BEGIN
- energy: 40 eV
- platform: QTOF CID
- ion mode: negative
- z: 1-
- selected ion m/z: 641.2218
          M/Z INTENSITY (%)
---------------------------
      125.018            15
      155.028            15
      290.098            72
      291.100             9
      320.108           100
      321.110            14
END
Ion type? [2M-H]-. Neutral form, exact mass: 321.1147. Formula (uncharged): C15H19N3O3S. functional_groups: urea; thiazole. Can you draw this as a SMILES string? C12CC1C1OC2CC1CNC(=O)Nc1nc2c(s1)COCC2.
